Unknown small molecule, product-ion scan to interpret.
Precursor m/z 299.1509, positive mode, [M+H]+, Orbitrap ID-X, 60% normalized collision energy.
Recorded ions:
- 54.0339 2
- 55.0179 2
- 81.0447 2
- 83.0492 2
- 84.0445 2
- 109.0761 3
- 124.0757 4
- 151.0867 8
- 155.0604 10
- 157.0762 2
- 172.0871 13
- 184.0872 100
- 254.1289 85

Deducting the [M+H]+ adduct from the precursor gives 299.1509 - 1.0073 = 298.1436 Da.
14 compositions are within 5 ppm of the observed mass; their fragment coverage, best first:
C16H18N4O2 +2.2 ppm, 100%
C8H20ClFN8O +1.2 ppm, 40%
C13H19FN4O3 -1.7 ppm, 11%
C14H23N2O3P -3.4 ppm, 11%
C15H23ClN2O2 -4.0 ppm, 11%
The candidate C16H18N4O2 wins on explained fragment intensity; error +2.2 ppm, RDBE 10.
Diagnostic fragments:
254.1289 C15H16N3O+, loss of formamide (or NH3 + CO) (CH3NO)
184.0872 C11H10N3+, loss of C5H9NO2
172.0871 C10H10N3+, loss of C6H9NO2
155.0604 C10H7N2+, loss of C6H12N2O2
Solution: 4-hydroxy-1-(2-phenylpyrimidin-4-yl)piperidine-4-carboxamide (C16H18N4O2), SMILES NC(=O)C1(O)CCN(c2ccnc(-c3ccccc3)n2)CC1.
